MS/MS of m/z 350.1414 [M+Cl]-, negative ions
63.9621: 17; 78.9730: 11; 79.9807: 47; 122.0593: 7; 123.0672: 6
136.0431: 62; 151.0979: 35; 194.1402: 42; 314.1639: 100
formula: C13H25N5O2S
fragments: 314.1639 C13H24N5O2S-; 136.0431 C4H10NO2S-; 79.9807 H2NO2S-
groups: sulfonamide; pyrimidine
smiles: C(CNc1cc(NCC)nc(C)n1)NS(=O)(=O)CCCC
instrument: Orbitrap ID-X, MSn scans merged into one pseudo-MS2
collision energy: NCE 15/20/40/60 merged
